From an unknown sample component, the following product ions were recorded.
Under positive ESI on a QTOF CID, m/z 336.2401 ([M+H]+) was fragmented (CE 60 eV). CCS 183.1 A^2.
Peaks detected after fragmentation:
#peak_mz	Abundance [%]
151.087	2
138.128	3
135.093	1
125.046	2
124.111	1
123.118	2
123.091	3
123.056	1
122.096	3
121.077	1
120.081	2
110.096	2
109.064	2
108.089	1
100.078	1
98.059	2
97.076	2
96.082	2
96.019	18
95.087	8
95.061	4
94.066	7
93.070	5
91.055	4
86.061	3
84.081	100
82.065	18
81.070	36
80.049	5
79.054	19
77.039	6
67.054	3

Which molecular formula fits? C17H29N5O2
What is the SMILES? O=C(NCCCC1CCCCC1O)c1cnnn1C1CCNCC1
